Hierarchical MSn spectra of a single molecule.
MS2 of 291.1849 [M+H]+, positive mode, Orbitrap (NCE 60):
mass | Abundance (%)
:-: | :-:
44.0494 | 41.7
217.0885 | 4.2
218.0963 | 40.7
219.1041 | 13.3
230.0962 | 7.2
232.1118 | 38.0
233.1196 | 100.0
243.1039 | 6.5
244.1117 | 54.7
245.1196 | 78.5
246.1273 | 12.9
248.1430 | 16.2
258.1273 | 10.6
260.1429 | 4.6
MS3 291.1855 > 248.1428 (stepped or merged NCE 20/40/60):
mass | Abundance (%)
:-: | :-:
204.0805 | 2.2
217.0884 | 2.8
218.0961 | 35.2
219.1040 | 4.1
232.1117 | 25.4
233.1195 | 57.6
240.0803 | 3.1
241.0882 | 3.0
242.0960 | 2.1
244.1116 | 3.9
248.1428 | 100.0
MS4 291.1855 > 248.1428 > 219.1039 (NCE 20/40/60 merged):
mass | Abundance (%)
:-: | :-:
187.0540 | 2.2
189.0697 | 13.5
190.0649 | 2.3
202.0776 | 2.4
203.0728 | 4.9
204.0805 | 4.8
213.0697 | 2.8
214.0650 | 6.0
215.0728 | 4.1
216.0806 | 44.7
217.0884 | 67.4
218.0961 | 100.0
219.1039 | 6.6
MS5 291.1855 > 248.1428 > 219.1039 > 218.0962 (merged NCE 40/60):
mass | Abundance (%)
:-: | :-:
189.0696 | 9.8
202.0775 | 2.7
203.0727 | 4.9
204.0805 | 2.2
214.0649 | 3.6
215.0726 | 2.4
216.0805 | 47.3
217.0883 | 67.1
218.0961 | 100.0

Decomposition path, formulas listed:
C20H23N2+ -(C2H5N)-> C18H18N+ -(C2H5)-> C16H13N+ -(H)-> C16H12N+
FORMULA: C20H22N2
SMILES: c1cccc2c1C(=C1CCN(C)CC1)c1ncccc1CC2
NAME: Azatadine
